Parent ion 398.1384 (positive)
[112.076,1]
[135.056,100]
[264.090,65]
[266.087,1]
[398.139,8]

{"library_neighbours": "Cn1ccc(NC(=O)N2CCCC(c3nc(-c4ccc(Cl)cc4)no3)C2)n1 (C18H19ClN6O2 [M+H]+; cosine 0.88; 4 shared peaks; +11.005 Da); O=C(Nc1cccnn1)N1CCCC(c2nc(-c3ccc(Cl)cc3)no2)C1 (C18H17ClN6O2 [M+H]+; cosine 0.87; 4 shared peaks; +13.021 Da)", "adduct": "[M+H]+", "candidate_formulas": "C17H23N3O6S (+0.9 ppm), C11H22ClFN9O2P (+1.2 ppm), C20H20ClN5O2 (+1.4 ppm), C14H24FN3O7S (-2.0 ppm), C15H21Cl2N9 (+3.6 ppm); 138 CHNOPSFCl formulas within 10 ppm", "formula": "C20H20ClN5O2", "rdbe": "13", "smiles": "Cc1cc(NC(=O)N2CCCC(c3nc(-c4ccc(Cl)cc4)no3)C2)ccn1", "instrument": "Bruker timsTOF Pro 2", "collision_energy": "20 eV", "ccs": "191.9"}
